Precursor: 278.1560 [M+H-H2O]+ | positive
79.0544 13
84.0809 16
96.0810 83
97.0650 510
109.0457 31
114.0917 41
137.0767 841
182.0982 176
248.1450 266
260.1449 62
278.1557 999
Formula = C16H22FNO3
Fragments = 260.1449 C16H19FNO+, 248.1450 C15H19FNO+, 182.0982 C10H13FNO+, 137.0767 C9H10F+, 114.0917 C6H12NO+, 109.0457 C7H6F+, 97.0650 C6H9O+, 96.0810 C6H10N+
Smiles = CC(C)(C(=O)NCC1(O)CCOCC1)c1cccc(F)c1
Name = 2-(3-fluorophenyl)-N-[(4-hydroxyoxan-4-yl)methyl]-2-methylpropanamide
Instrument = Bruker timsTOF Pro 2
Collision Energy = 20 eV
Ccs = 164.1
